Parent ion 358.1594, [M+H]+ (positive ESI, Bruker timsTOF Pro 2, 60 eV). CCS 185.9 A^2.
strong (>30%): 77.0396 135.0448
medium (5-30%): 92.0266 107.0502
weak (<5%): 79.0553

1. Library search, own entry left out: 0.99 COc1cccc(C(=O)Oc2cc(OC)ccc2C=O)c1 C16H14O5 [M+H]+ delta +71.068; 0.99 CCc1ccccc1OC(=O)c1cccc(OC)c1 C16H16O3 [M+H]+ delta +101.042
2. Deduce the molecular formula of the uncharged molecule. C19H23N3O2S
3. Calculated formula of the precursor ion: C19H24N3O2S+
4. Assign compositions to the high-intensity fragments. 135.0448 C8H7O2+, 107.0502 C7H7O+, 77.0396 C6H5+
5. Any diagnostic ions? 135.0448 = methylenedioxybenzyl or methoxybenzoyl; 77.0396 = phenyl
6. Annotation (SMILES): COc1ccc(C(=O)N(Cc2nccs2)C2CC23CCNCC3)cc1
7. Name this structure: N-{6-azaspiro[2.5]octan-1-yl}-4-methoxy-N-[(1,3-thiazol-2-yl)methyl]benzamide
